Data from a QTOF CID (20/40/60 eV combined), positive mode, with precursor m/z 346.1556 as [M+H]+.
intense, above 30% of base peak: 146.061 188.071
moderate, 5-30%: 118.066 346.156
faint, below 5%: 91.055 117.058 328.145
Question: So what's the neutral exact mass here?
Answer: 345.1477
Question: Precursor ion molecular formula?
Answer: C21H20N3O2+
Question: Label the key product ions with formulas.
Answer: 188.071 C11H10NO2+; 146.061 C9H8NO+; 118.066 C8H8N+
Question: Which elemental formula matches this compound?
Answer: C21H19N3O2
Question: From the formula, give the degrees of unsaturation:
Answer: 14
Question: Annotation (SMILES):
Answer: CC(=O)N1CCc2cc(C(=O)Nc3cccc4ccc(C)nc34)ccc21
